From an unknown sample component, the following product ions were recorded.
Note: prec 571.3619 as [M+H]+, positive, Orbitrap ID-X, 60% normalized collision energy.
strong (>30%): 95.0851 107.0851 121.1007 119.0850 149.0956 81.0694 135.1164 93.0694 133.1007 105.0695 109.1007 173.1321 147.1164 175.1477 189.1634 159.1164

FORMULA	C34H50O7
SMILES	CC1(C(=O)O)CCC2(C)CCC3(C)C(=CC(=O)C4C5(C)CCC(OC(=O)CCC(=O)O)C(C)(C)C5CCC43C)C2C1
NAME	carbenoxolone
